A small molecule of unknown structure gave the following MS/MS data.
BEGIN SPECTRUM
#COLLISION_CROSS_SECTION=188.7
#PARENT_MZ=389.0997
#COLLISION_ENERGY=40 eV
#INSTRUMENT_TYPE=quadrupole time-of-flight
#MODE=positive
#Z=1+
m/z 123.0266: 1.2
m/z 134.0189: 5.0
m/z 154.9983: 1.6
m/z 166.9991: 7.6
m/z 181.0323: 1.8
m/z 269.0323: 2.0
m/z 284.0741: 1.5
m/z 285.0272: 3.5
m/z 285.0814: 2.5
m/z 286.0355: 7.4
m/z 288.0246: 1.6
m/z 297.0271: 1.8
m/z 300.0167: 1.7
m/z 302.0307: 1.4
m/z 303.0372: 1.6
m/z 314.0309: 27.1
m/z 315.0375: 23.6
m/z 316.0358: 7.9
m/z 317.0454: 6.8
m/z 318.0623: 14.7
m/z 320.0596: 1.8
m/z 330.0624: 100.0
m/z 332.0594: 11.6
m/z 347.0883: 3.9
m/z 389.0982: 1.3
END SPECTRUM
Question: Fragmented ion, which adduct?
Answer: [M+H]+
Question: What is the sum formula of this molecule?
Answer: C19H20N2O3S2
Question: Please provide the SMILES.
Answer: s1cc(-c2ccc(CCNC(C)=O)s2)nc1-c1ccc(OC)c(OC)c1
